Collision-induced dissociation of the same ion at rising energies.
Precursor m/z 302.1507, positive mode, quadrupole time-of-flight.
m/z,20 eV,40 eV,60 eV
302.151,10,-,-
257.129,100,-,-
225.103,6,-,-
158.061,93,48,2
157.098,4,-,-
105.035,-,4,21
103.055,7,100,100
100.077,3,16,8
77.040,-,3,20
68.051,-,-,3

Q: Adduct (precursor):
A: [M+H]+
Q: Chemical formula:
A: C16H19N3O3
Q: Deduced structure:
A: COC1CC(C(N)=O)N(Cc2ncc(-c3ccccc3)o2)C1
Q: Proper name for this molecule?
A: (2S,4S)-4-methoxy-1-[(5-phenyl-1,3-oxazol-2-yl)methyl]pyrrolidine-2-carboxamide
